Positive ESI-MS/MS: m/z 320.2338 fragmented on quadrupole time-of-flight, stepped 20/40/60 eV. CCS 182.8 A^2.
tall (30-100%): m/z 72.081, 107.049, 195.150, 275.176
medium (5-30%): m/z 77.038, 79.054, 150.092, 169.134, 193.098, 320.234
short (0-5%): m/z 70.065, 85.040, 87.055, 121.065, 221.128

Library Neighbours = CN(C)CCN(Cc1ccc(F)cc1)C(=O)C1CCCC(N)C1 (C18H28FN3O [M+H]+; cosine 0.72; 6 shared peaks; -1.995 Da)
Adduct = [M+H]+
Neutral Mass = 319.2260
Candidate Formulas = C18H29N3O2 (+1.7 ppm), C15H30FN3O3 (-1.9 ppm), C17H34ClNO2 (-4.0 ppm), C16H28F3N3 (+9.4 ppm); 10 CHNOPSFCl formulas within 10 ppm
Formula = C18H29N3O2
Fragments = 275.176 C16H23N2O2+; 195.150 C11H19N2O+; 193.098 C10H13N2O2+; 169.134 C9H17N2O+; 150.092 C9H12NO+; 107.049 C7H7O+; 77.038 C6H5+; 72.081 C4H10N+
Neutral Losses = C2H7N (dimethylamine or ethylamine) to 275.176
Smiles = CN(C)CCN(Cc1cccc(O)c1)C(=O)NCC1CCCC1
